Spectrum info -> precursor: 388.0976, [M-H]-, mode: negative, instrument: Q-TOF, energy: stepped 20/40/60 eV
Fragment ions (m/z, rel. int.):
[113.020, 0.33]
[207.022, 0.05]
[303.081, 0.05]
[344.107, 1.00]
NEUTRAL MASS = 389.1045
CANDIDATE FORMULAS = C18H19N3O5S (+0.9 ppm), C13H17ClF5N5O (+1.8 ppm), C19H15N7OS (-2.6 ppm), C13H20ClF4N5S (-3.9 ppm), C23H19NO3S (-9.5 ppm); 147 CHNOPSFCl formulas within 10 ppm
FORMULA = C18H19N3O5S
FRAGMENTS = 344.107 C17H18N3O3S-, 207.022 C9H7N2O2S-
NEUTRAL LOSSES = CO2 (carbon dioxide) to 344.107
GROUPS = carboxylic acid, amide, lactam, methoxy, benzene ring, thiazole
SMILES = COc1ccc(C)cc1N1CC(C(=O)NCc2nc(C(=O)O)cs2)CC1=O
NAME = 2-({[1-(2-methoxy-5-methylphenyl)-5-oxopyrrolidin-3-yl]formamido}methyl)-1,3-thiazole-4-carboxylic acid
